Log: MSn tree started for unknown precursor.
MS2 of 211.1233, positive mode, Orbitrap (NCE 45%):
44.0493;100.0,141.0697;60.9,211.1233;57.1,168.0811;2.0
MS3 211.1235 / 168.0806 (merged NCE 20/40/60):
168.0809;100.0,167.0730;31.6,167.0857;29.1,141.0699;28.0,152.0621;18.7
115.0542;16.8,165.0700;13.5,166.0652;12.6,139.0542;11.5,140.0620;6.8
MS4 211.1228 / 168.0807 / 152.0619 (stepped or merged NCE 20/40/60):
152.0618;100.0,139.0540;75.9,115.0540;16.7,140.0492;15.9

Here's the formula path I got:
C14H15N2+, minus C2H5N gives C12H10N+, minus H2N gives C12H8+
Adduct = [M+H]+
Formula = C14H14N2
Smiles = c1ccc2c(CC3=NCCN3)cccc2c1
Name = naphazoline
